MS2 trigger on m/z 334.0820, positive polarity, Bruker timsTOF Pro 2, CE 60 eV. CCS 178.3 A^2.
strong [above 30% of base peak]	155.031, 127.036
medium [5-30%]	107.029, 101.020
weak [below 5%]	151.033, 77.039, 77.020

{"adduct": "[M+H]+", "formula": "C16H13F2N3OS", "smiles": "Cc1cc(F)c(C(=O)N2CCc3c(sc(N)c3C#N)C2)cc1F"}
